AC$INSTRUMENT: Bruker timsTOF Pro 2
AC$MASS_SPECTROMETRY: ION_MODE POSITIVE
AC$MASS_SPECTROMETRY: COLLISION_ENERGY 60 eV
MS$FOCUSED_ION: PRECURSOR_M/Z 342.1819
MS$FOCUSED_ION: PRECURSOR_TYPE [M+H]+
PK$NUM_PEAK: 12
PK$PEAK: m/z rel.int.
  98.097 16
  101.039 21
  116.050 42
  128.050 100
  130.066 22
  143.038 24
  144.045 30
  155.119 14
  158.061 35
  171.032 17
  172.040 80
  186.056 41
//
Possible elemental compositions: C11H25ClFN7O2 (+1.2 ppm), C19H23N3O3 (+2.0 ppm), C14H24ClN7O (+4.5 ppm), C17H20FN7 (-5.3 ppm), C14H21F2N7O (-8.6 ppm); 42 CHNOPSFCl formulas within 10 ppm
Which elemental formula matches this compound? C19H23N3O3
Main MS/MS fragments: 186.056 C11H8NO2+, 172.040 C10H6NO2+, 158.061 C10H8NO+, 128.050 C9H6N+, 116.050 C8H6N+
Which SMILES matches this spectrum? c1(OC)c(C(=O)N(C)C2CCCCN(C)C2=O)cnc2ccccc12
